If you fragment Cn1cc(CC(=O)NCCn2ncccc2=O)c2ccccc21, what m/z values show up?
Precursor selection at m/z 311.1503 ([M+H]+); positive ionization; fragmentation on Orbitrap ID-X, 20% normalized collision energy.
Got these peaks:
m/z (Th): 144.081, 140.082, 311.150, 123.055, 215.118, 172.076
Intensity: 100, 44, 26, 26, 26, 13
annotation: C10H10N+, C6H10N3O+, C17H19N4O2+, C6H7N2O+, C13H15N2O+, C11H10NO+
